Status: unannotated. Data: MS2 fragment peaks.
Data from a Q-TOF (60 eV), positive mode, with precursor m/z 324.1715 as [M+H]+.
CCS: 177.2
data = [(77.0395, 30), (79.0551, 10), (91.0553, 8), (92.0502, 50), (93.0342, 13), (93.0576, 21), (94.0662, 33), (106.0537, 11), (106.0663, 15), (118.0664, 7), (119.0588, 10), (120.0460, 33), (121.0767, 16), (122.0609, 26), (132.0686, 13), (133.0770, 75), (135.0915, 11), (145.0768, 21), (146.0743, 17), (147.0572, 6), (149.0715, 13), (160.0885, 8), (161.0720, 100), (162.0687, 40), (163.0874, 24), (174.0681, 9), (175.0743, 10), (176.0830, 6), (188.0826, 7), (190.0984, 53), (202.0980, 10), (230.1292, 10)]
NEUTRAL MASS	323.1634
PRECURSOR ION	C19H22N3O2+
FORMULA	C19H21N3O2
GROUPS	amide; benzene ring; pyrrolidine; pyrimidine
SMILES	c1ccccc1OC1CCN(C(=O)c2cnc(C)nc2C2CC2)C1
